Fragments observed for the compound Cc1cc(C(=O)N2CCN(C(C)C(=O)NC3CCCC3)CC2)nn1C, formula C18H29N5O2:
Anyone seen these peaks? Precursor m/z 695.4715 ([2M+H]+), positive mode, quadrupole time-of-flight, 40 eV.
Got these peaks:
low (<5%):
166.101
mid (5-30%):
113.106 / 235.157
high (>30%):
348.241
CCS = 270.2
